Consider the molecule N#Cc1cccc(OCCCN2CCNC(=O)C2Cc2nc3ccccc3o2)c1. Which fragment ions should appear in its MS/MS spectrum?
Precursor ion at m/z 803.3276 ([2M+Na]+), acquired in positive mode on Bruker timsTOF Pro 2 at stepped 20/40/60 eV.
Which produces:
mz=280.107; h=2; label=C14H15N3NaO2+
mz=413.159; h=100; label=C22H22N4NaO3+
Ion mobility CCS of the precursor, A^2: 268.1
